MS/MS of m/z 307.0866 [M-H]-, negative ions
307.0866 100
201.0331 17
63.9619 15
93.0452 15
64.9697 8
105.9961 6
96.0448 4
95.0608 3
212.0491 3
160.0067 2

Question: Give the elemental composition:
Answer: C13H16N4O3S
Question: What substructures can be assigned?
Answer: sulfonamide; pyridine
Question: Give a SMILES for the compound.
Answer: Cc1noc(C)c1S(=O)(=O)NC1CN(c2ccccn2)C1
Question: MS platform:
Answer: Orbitrap ID-X
Question: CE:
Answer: NCE 20/30/45/60 merged
